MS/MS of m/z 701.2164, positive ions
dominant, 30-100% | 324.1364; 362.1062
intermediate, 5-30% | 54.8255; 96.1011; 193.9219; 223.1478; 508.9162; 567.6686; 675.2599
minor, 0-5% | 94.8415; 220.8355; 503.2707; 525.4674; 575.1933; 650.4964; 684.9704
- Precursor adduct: [2M+Na]+
- Elemental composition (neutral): C16H21NO5S
- Double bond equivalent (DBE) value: 7
- MS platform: Bruker timsTOF Pro 2
- Which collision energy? 60 eV
- CCS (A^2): 250.7
